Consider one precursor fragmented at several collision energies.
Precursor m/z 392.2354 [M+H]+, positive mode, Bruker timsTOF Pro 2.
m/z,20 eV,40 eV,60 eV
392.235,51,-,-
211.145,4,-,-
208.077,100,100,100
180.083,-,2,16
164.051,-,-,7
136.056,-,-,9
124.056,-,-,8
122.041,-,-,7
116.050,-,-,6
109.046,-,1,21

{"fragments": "208.077 C11H11FNO2+; 180.083 C10H11FNO+; 109.046 C7H6F+", "formula": "C21H30FN3O3", "smiles": "CC(C)N(C)C(=O)C1CCN(C(=O)c2ccc(N3CCOCC3)c(F)c2)CC1"}
